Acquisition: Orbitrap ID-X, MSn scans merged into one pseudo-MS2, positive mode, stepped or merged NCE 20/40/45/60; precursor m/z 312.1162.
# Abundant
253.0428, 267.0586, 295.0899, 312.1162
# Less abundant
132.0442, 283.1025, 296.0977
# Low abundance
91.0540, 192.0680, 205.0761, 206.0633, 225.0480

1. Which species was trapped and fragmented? [M+H]+
2. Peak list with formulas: 295.0899 C17H15N2OS+, 267.0586 C15H11N2OS+, 253.0428 C14H9N2OS+
3. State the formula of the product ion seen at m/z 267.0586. C15H11N2OS+
4. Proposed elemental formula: C17H17N3OS
5. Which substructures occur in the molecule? benzene ring, thiophene, pyrimidine
6. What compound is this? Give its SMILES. Nn1c(Cc2ccccc2)nc2sc3c(c2c1=O)CCCC3
